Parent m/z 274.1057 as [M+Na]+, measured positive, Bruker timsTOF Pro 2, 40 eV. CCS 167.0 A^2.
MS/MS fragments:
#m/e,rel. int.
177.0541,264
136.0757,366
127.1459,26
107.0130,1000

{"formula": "C13H17NO4", "smiles": "CCc1ccc(C(=O)N2CCCC(C(=O)O)C2)o1"}
